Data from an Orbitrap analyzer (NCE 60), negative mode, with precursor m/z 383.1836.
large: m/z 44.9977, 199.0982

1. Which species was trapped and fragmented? [M+HCOO]-
2. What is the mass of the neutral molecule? 338.1855
3. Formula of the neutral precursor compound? C18H22N6O
4. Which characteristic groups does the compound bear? methoxy; pyridine; pyrazole; pyrimidine
5. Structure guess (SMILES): COCCn1cc(CNc2nc(-c3cccnc3)nc(C)c2C)cn1
